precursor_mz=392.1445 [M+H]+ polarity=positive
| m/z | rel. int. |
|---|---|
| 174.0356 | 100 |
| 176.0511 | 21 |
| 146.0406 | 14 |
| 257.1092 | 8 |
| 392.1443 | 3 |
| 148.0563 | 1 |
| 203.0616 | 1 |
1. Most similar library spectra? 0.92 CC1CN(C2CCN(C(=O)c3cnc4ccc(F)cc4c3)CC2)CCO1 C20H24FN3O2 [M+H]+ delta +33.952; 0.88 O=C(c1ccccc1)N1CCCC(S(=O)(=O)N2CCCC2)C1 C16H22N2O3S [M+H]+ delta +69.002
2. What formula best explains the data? C19H22FN3O3S
3. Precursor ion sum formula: C19H23FN3O3S+
4. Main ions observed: 257.1092 C15H14FN2O+; 176.0511 C10H7FNO+; 174.0356 C10H5FNO+; 146.0406 C9H5FN+
5. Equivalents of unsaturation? 10
6. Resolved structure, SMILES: O=C(c1cnc2ccc(F)cc2c1)N1CCC(N2CCS(=O)(=O)CC2)CC1
7. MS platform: Bruker timsTOF Pro 2
8. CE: 40 eV
9. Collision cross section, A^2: 186.2
